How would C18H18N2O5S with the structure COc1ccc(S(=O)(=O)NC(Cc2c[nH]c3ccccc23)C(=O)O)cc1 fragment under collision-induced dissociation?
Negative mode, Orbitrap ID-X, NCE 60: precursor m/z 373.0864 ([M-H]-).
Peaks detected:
63.962 : 100.0
72.008 : 12.7
79.957 : 3.4
92.026 : 4.1
93.034 : 14.4
107.037 : 28.5
108.021 : 24.9
116.050 : 6.1
123.044 : 3.3
142.065 : 41.1
155.987 : 18.2
170.998 : 18.0
171.011 : 93.3
186.022 : 19.5
